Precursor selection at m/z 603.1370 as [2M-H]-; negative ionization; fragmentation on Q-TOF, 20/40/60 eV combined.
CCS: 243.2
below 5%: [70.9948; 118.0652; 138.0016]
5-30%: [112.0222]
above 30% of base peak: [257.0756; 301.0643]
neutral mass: 302.0725
formula: C15H14N2O3S
precursor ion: C30H27N4O6S2-
name: 1-[2-(2-methyl-1,3-thiazol-4-yl)acetyl]-2,3-dihydro-1H-indole-3-carboxylic acid
smiles: Cc1nc(CC(=O)N2CC(C(=O)O)c3ccccc32)cs1
